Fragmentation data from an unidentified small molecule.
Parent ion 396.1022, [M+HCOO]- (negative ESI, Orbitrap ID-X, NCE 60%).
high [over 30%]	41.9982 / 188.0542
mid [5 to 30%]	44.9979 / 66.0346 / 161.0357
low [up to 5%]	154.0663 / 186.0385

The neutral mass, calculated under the [M+HCOO]- assumption, is 396.1022 - 44.9982 = 351.1040 Da.
Candidates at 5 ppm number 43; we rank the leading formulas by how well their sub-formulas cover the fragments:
C11H13N9O5 +0.1 ppm, 100%
C19H17N3O2S -0.4 ppm, 100%
C14H18ClN7S +2.0 ppm, 100%
C12H17N9S2 -2.4 ppm, 100%
C14H12F3N7O -4.4 ppm, 100%
Coverage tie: C19H17N3O2S and C11H13N9O5. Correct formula C19H17N3O2S, mass error -0.4 ppm, RDBE 13.
Which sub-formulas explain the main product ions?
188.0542 C11H10NS-, loss of C9H8N2O4
186.0385 C11H8NS-, loss of C9H10N2O4
161.0357 C8H5N2O2-, loss of C12H13NO2S
66.0346 C4H4N-, loss of C16H14N2O4S
41.9982 CNO-, loss of C19H18N2O3S; cyanate
Here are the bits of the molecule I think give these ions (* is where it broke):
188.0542 *c1c(-n2cccc2)sc2c1CCC2
186.0385 *c1c(-n2cccc2)sc2c1CCC2
161.0357 *C(=O)Nc1cccc(C(N)=O)c1
66.0346 *n1cccc1
Conclusion: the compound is c1c(NC(=O)c2c(-n3cccc3)sc3c2CCC3)cccc1C(N)=O, formula C19H17N3O2S.
